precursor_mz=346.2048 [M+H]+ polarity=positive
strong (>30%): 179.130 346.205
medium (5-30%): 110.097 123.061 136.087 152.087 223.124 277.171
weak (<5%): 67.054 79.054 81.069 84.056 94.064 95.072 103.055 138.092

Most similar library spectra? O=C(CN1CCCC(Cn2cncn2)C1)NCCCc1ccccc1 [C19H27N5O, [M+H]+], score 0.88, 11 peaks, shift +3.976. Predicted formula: C18H24FN5O. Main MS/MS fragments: 277.171 C16H22FN2O+, 223.124 C12H16FN2O+, 152.087 C9H11FN+, 136.087 C7H10N3+, 123.061 C8H8F+, 110.097 C7H12N+. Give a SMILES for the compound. O=C(CN1CCCC(Cn2cncn2)C1)NCCc1ccc(F)cc1. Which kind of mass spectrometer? Bruker timsTOF Pro 2. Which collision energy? stepped 20/40/60 eV. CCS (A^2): 179.9.
